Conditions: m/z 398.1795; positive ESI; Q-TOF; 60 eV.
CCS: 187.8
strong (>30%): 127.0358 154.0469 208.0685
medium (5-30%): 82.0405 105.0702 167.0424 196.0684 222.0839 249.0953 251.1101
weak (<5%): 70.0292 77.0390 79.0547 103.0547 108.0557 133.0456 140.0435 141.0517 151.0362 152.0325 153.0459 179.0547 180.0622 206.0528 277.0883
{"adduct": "[M+H]+", "formula": "C21H21F2N5O", "rdbe": "13", "groups": "urea; benzene ring; aryl fluoride", "smiles": "c1cccc(CCNC(=O)N2CCn3c(Cc4cccc(F)c4F)nnc3C2)c1"}
